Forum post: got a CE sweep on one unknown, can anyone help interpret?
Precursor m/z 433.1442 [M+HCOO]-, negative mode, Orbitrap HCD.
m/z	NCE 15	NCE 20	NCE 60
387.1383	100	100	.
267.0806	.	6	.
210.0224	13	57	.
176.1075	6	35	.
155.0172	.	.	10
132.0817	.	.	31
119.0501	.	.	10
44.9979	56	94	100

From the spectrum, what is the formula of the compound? C20H24N2O4S. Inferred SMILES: CC1CN(C(=O)NCc2ccc(S(C)(=O)=O)cc2)CC(c2ccccc2)O1.
